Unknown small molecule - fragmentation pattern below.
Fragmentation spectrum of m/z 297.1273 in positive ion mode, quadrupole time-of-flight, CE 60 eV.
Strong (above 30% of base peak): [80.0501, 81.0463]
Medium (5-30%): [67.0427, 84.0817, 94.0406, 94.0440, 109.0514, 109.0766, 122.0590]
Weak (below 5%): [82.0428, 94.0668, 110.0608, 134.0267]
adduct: [M+H-CH3OH]+
neutral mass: 328.1457
formula: C15H24N2O4S
groups: methoxy; secondary amine; sulfonamide; piperidine; furan
smiles: COCc1ccc(CNC2CCN(S(=O)(=O)C3CC3)CC2)o1
